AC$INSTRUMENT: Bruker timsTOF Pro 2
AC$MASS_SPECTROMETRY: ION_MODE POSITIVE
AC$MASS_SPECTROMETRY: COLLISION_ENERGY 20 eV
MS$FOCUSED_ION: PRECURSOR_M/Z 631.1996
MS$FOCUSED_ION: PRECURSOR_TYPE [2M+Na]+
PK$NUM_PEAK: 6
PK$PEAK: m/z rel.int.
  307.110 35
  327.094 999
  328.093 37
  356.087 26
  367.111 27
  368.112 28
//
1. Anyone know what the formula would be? C16H17FN2OS
2. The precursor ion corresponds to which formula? C32H34F2N4NaO2S2+
